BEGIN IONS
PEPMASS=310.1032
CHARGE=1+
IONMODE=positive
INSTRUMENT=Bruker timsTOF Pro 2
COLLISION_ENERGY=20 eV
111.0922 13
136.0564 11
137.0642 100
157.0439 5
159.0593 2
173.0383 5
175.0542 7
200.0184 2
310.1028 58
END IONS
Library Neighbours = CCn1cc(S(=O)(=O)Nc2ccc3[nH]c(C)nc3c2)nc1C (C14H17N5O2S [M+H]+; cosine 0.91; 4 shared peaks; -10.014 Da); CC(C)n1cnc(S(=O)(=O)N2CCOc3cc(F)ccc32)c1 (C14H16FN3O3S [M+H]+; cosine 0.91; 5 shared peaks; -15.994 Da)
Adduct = [M+H]+
Neutral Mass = 309.0947
Formula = C14H16FN3O2S
Precursor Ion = C14H17FN3O2S+
Smiles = CC(C)n1cnc(S(=O)(=O)N2CCc3c(F)cccc32)c1
Name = 4-fluoro-1-{[1-(propan-2-yl)-1H-imidazol-4-yl]sulfonyl}-2,3-dihydro-1H-indole
